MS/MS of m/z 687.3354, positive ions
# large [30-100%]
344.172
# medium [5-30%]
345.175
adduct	[2M+H]+
neutral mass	343.1644
formula	C17H21N5O3
fragments	344.172 C17H22N5O3+
instrument	Bruker timsTOF Pro 2
collision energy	20 eV
ccs	256.6
